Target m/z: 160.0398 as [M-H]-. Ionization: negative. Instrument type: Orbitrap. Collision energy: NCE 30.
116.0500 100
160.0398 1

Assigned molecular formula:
C9H7NO2
Annotated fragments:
116.0500 C8H6N-
Any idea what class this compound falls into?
Organoheterocyclic compounds > Indoles and derivatives
Which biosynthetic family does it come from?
Alkaloids; Tryptophan alkaloids; Simple indole alkaloids
Groups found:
carboxylic acid; benzene ring; indole
Putative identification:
Indole-3-carboxylic acid
Output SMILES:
O=C(O)c1c[nH]c2ccccc12
